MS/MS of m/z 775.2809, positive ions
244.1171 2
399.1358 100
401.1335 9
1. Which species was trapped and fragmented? [2M+Na]+
2. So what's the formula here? C19H24N2O4S
3. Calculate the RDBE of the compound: 9
4. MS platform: Bruker timsTOF Pro 2
5. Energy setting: 40 eV
6. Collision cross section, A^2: 273.7
